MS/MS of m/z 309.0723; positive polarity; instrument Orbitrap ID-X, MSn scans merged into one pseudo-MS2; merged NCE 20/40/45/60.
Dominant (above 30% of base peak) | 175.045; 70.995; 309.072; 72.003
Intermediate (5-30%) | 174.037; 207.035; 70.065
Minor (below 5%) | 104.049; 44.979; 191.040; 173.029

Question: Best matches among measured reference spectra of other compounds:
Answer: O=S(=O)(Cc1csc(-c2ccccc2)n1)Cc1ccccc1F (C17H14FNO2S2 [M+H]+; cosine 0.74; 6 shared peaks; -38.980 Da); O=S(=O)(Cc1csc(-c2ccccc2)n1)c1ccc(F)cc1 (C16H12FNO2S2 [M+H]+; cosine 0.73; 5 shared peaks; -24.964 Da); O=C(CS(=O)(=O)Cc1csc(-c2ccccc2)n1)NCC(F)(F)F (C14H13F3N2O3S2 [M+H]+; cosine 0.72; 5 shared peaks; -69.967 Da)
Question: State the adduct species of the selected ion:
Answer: [M+H]+
Question: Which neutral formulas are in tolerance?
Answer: C14H16N2O2S2 (-1.0 ppm), C22H12S (-3.1 ppm), C14H10F6O (+4.7 ppm); 40 CHNOPSFCl formulas within 5 ppm
Question: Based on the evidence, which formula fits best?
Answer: C14H16N2O2S2
Question: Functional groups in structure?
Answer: sulfonamide, benzene ring, thiazole
Question: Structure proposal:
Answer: Cc1csc(-c2ccc(S(=O)(=O)NC3(C)CC3)cc2)n1
